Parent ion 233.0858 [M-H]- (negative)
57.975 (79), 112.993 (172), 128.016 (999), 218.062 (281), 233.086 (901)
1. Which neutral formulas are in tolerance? C8H12F2N4O2 (+1.0 ppm), C10H16ClFN2O (-1.9 ppm), C11H14N4S (-3.6 ppm), C5H13F3N4O3 (-3.8 ppm); 8 CHNOPSFCl formulas within 5 ppm
2. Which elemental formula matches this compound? C11H14N4S
3. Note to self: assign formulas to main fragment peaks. 218.062 C10H10N4S-, 128.016 C3H4N4S-, 112.993 C2HN4S-
4. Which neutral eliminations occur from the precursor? CH3 (a methyl radical) to 218.062
5. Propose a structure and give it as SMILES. CSc1n[nH]c(NCc2cccc(C)c2)n1
6. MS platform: Orbitrap ID-X
7. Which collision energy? NCE 20%
